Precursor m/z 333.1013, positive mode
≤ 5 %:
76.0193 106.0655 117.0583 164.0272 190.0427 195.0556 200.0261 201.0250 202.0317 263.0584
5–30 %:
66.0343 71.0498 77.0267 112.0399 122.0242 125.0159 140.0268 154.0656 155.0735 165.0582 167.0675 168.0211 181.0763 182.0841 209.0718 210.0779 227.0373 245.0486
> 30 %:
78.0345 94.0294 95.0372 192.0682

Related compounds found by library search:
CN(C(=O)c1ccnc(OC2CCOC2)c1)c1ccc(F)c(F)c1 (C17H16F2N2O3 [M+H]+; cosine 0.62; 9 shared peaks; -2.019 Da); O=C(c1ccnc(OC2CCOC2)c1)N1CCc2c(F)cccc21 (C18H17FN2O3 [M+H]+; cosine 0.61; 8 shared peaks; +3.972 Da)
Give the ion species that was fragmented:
[M+H]+
Formulas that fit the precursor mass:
C17H17ClN2O3 (+3.8 ppm), C11H24O7S2 (-7.0 ppm), C13H18F5O2P (-7.3 ppm); 81 CHNOPSFCl formulas within 10 ppm
Which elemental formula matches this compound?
C17H17ClN2O3
Annotate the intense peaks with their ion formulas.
209.0718 C13H9N2O+; 192.0682 C13H8N2+; 182.0841 C12H10N2+; 181.0763 C12H9N2+; 140.0268 C7H7ClN+; 125.0159 C7H6Cl+; 94.0294 C5H4NO+; 78.0345 C5H4N+
Which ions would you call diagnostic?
125.0159 = chlorobenzyl
Write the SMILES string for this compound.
Cc1ccc(Cl)cc1NC(=O)c1ccnc(OC2CCOC2)c1
MS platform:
Bruker timsTOF Pro 2
CE:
60 eV
Collision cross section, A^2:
180.3
